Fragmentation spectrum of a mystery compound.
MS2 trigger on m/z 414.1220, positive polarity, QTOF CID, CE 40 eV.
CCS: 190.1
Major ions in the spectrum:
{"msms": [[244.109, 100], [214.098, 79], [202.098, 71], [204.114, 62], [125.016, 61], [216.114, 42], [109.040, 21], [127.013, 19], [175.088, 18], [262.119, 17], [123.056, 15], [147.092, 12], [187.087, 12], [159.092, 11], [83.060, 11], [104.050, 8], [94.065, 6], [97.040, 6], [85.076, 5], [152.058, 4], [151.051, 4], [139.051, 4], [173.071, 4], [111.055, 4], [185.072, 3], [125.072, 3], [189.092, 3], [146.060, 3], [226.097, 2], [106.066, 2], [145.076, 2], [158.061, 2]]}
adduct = [M+H]+
diagnostic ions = 125.016 = chlorobenzyl
formula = C21H20ClN3O4
groups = ester; amide; benzene ring; pyrazole; aryl chloride
smiles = Cc1c(NC(=O)COC(=O)Cc2ccc(Cl)cc2)c(=O)n(-c2ccccc2)n1C
